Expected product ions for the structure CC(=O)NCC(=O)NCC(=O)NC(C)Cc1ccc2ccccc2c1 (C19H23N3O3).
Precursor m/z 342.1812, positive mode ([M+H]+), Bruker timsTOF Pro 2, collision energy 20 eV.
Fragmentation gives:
100.0399 5
141.0704 4
157.0610 2
169.1016 49
186.1282 30
243.1498 100
300.1709 2
324.1711 8
